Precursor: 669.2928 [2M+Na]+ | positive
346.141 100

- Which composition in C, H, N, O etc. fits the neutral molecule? C20H21NO3
- Which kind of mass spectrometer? Bruker timsTOF Pro 2
- CE: 20 eV
- CCS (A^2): 250.9
